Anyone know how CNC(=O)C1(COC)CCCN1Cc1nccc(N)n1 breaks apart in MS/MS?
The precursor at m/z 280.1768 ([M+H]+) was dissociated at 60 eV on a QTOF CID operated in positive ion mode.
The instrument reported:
98.0607 | 100
109.0641 | 27
94.0657 | 10
80.0501 | 9
113.0844 | 8
110.0718 | 7
81.0451 | 6
70.0659 | 5
Ion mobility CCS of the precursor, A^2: 163.0
